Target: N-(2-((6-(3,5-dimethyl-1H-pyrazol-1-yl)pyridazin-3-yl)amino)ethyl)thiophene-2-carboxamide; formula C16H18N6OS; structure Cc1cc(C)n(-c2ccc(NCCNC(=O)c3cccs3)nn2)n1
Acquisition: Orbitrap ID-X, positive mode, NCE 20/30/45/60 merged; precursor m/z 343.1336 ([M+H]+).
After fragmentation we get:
m/z | INTENSITY
--- | ---
107.060 | 2
110.990 | 100
154.032 | 63
190.109 | 18
216.124 | 22
325.123 | 21
343.133 | 98
